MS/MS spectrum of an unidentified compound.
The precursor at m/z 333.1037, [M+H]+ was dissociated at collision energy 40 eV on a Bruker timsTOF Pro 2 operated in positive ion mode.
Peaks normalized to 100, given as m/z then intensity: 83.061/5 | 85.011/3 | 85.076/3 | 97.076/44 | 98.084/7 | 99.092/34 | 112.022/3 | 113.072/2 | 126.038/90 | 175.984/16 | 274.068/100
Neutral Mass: 332.0977
Precursor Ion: C12H21N4O3S2+
Fragments: 274.068 C10H16N3O2S2+, 99.092 C5H11N2+, 97.076 C5H9N2+
Formula: C12H20N4O3S2
Groups: amide; tertiary amine; sulfonamide; piperazine; thiazole
Smiles: CNC(=O)CN1CCN(S(=O)(=O)c2sc(C)nc2C)CC1
